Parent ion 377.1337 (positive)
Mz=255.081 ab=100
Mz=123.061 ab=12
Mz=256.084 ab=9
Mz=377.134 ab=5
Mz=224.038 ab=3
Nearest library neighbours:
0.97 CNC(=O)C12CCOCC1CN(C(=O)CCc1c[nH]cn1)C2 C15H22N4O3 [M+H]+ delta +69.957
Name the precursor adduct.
[M+H]+
Q: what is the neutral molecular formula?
C19H21FN2O3S
What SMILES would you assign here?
CC(c1ccc(F)cc1)N(C)C(=O)c1ccc(N2CCCS2(=O)=O)cc1
MS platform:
Bruker timsTOF Pro 2
CE:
20 eV
CCS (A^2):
193.4
